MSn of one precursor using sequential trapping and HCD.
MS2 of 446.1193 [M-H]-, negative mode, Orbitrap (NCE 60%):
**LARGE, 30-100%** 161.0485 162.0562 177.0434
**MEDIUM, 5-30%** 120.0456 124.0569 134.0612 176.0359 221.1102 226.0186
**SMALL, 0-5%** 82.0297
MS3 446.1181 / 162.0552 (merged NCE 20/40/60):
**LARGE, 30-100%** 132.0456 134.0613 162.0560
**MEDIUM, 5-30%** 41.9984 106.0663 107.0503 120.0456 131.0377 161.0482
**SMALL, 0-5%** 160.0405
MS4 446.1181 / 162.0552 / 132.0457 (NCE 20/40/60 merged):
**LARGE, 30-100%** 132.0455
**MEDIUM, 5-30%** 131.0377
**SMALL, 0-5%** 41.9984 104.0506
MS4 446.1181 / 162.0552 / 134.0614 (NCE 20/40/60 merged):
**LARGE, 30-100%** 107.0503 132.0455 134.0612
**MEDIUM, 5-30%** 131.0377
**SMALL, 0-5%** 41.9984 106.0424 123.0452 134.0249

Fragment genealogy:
C21H21FN3O5S-, minus C12H13FN2O3S gives C9H8NO2-, minus CH2O gives C8H6NO-
C21H21FN3O5S-, minus C12H13FN2O3S gives C9H8NO2-, minus CO gives C8H8NO-
- State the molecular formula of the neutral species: C21H22FN3O5S
- 2D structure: Cc1ccc(NC(=O)C2CCCN2S(=O)(=O)c2cc3c(cc2C)NC(=O)CO3)cc1F
